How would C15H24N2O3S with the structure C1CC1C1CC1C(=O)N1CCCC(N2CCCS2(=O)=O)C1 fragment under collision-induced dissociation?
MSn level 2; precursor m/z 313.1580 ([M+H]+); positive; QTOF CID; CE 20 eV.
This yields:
205.101,100 [C8H17N2O2S+]
313.159,65 [C15H25N2O3S+]
81.071,9 [C6H9+]
192.139,9 [C12H18NO+]
84.082,8 [C5H10N+]
109.065,5 [C7H9O+]
231.080,3 [C9H15N2O3S+]
79.055,2 [C6H7+]
